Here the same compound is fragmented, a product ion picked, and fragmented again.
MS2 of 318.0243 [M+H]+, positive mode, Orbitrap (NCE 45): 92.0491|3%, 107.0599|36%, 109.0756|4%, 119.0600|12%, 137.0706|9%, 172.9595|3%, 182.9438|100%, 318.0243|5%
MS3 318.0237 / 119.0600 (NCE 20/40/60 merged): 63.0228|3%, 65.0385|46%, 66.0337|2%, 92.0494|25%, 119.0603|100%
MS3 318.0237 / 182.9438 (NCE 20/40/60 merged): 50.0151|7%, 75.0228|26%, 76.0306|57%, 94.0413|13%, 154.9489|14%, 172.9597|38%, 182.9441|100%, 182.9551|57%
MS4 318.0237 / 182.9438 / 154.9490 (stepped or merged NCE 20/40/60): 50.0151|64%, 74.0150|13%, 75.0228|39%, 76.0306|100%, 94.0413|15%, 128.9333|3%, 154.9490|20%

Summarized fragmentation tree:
C14H13BrN3O+, minus C7H6BrNO gives C7H7N2+
C14H13BrN3O+, minus C7H9N3 gives C7H4BrO+, minus CO gives C6H4Br+
formula: C14H12BrN3O
smiles: O=C(c1cccc(Br)c1)N1CCc2ncncc2C1
